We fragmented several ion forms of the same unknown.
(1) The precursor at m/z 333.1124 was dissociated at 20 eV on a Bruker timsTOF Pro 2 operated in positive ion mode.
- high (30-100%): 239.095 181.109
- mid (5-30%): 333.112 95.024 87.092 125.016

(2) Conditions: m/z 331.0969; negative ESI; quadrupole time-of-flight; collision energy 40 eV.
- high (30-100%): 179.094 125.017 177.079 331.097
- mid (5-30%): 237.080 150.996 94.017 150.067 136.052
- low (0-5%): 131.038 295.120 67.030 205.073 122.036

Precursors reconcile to 332.1051 from 333.1124 as [M+H]+; 332.1042 from 331.0969 as [M-H]-.
Question: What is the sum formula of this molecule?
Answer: C16H17ClN4O2
Question: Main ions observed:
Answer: from the [M-H]- precursor, 237.080 C12H14ClN2O-, 179.094 C8H11N4O-, 177.079 C8H9N4O-, 150.996 C8H4ClO-, 125.017 C7H6Cl-
Question: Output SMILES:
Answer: O=C(Cc1ccccc1Cl)N1CCN(C(=O)c2cn[nH]c2)CC1
